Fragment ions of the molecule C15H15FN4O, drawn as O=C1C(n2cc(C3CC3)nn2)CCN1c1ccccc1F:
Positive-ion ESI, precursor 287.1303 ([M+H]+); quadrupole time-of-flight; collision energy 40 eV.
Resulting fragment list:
67.042;11 "C4H5N+"
77.039;4 "C6H5+"
80.050;6
82.040;10 "C3H4N3+"
95.030;10 "C6H4F+"
103.055;6
109.045;6 "C7H6F+"
110.072;37
122.041;100 "C7H5FN+"
123.061;4 "C8H8F+"
124.057;33 "C7H7FN+"
130.066;16
133.046;5 "C9H6F+"
135.049;21 "C8H6FN+"
148.057;4 "C9H7FN+"
150.036;5 "C8H5FNO+"
150.072;60 "C9H9FN+"
158.061;3 "C10H8NO+"
178.067;80 "C10H9FNO+"
287.131;4 "C15H16FN4O+"
